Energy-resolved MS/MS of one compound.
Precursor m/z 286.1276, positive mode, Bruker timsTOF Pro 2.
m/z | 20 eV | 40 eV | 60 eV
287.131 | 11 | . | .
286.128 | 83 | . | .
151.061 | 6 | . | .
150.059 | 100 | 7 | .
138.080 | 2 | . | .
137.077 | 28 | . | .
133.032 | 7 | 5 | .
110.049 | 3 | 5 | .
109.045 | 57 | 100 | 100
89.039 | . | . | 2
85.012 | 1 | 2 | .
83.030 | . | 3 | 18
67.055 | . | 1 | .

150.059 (C5H12NO2S+) dominates at low energy and 109.045 (C7H6F+) at high energy.
Which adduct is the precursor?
[M+H]+
Peak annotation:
150.059 C5H12NO2S+, 137.077 C9H10F+, 109.045 C7H6F+
Determine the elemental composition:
C14H20FNO2S
Assigned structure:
CC(Cc1ccccc1F)NCC1CCCS1(=O)=O
